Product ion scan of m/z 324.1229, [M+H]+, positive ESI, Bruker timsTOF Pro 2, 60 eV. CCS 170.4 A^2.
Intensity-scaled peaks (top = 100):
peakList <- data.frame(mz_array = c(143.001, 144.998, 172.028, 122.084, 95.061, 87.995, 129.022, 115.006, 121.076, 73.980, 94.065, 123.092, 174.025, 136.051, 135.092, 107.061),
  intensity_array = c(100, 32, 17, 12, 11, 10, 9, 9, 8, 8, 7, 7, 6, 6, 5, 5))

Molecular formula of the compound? C14H18ClN5O2. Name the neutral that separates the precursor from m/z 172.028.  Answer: C8H12N2O. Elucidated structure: N(CC1CCOC1c1ccnn1C)c1nc(OC)ncc1Cl.
